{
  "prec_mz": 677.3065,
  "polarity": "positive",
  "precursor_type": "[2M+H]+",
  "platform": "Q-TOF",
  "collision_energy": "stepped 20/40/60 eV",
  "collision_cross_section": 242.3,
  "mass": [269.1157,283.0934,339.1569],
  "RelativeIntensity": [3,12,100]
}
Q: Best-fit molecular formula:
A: C17H18N6O2
Q: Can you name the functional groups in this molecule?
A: lactam, aniline nitrogen, benzene ring, pyrazole, pyrimidine
Q: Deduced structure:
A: CN1C(=O)C(C)(C)COc2ccc(Nc3ncnc4[nH]ncc34)cc21
